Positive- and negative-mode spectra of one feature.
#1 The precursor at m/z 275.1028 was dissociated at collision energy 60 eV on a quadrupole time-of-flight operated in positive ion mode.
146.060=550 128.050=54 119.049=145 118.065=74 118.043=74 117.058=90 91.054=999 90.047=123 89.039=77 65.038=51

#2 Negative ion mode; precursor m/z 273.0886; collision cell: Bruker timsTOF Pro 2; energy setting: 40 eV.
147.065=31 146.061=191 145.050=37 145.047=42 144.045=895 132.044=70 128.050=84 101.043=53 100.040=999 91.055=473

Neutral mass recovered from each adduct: 274.0955 from 275.1028 as [M+H]+, 274.0959 from 273.0886 as [M-H]-.
Formula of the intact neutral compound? C14H14N2O4
Major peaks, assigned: from the [M+H]+ precursor, 146.060 C9H8NO+, 119.049 C8H7O+, 117.058 C8H7N+, 91.054 C7H7+, 90.047 C7H6+
Resolved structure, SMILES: O=C(CN1Cc2ccccc2C1=O)NC1(C(=O)O)CC1
